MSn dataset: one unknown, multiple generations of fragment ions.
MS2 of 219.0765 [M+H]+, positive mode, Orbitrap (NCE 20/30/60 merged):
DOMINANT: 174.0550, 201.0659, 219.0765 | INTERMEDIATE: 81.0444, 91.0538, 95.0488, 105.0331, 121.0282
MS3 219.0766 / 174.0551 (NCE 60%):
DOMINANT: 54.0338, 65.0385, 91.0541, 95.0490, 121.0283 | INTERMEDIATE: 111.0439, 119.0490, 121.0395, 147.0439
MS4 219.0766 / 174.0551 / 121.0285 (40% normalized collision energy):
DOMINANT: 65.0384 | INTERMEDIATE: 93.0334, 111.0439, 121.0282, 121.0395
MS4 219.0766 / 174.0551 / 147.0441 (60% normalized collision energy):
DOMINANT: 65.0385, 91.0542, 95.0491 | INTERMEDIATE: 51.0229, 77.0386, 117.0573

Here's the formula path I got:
C11H11N2O3+, minus CH3NO gives C10H8NO2+, minus C3H3N gives C7H5O2+
C11H11N2O3+, minus CH3NO gives C10H8NO2+, minus CHN gives C9H7O2+
Which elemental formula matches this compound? C11H10N2O3. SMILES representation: c1c(Oc2ccccc2C(=O)O)cnn1C.
